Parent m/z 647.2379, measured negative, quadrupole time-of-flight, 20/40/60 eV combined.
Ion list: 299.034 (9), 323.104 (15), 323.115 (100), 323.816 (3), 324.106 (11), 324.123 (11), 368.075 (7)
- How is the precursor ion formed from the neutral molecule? [2M-H]-
- State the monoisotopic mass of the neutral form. 324.1222
- Give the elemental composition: C17H16N4O3
- RDBE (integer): 12
